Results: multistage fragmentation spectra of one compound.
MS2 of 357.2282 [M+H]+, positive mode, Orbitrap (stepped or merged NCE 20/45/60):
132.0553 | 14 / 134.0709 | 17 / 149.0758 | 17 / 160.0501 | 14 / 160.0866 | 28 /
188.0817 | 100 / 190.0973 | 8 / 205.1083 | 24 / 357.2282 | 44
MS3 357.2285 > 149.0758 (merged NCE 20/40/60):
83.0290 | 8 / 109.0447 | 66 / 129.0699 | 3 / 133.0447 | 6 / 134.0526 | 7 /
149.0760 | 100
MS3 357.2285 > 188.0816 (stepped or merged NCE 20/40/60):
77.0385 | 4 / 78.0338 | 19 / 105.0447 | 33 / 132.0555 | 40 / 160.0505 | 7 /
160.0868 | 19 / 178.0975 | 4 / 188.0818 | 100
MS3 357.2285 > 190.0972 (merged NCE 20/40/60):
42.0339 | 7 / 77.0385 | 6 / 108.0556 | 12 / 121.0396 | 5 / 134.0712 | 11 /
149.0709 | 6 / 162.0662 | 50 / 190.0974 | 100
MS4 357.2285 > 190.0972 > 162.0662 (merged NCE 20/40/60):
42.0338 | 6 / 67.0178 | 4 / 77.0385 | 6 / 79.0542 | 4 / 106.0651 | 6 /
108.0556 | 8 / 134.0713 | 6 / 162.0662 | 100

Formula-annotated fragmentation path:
C20H29N4O2+ -(C10H19NO)-> C10H10N3O+
C20H29N4O2+ -(C10H17NO)-> C10H12N3O+ -(C2H4)-> C8H8N3O+
Elemental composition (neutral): C20H28N4O2. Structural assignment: CCn1ncc2cc(C(=O)NC3CCC4(CCOCC4)CC3)c(C)nc21.
